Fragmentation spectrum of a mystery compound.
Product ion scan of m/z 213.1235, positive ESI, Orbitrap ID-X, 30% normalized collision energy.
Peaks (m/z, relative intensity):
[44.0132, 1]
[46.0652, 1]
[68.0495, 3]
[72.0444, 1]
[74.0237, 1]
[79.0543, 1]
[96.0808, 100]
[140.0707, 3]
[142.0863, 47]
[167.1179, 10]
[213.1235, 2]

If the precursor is [M+H]+, then M = 213.1235 - 1.0073 = 212.1162 Da.
Mass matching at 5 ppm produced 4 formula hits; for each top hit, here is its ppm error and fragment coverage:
C10H16N2O3 +0.6 ppm, 100%
C8H18F2N2S +1.6 ppm, 0%
C5H17ClN6O +4.7 ppm, 0%
C7H17FN2O4 -4.8 ppm, 0%
Second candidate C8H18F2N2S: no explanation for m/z 142.0863. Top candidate C10H16N2O3: C7H12NO2+.
Top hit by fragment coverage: C10H16N2O3 [+0.6 ppm, RDBE 4]
Top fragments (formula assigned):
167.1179 C9H15N2O+, loss of formic acid (or H2O + CO) (CH2O2)
142.0863 C7H12NO2+, loss of C3H5NO
96.0808 C6H10N+, loss of C4H7NO3
Answer: C10H16N2O3, CCNC(=O)N1C2CCC(C2)C1C(=O)O
Stereochemistry: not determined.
